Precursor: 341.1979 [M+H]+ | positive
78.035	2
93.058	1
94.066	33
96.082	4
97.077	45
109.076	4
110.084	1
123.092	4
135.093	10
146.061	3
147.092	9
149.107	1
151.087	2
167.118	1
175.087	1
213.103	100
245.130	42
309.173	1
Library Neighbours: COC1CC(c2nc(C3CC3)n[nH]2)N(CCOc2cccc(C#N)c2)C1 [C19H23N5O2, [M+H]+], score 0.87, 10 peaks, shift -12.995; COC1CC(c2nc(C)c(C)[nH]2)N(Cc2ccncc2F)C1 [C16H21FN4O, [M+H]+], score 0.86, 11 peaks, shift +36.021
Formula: C19H24N4O2
Precursor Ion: C19H25N4O2+
Fragments: 245.130 C14H17N2O2+, 213.103 C13H13N2O+, 97.077 C5H9N2+
Smiles: COC1CC(c2nc(C)c(C)[nH]2)N(CCOc2ccc(C#N)cc2)C1
Instrument: Bruker timsTOF Pro 2
Collision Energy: 40 eV
Ccs: 184.7
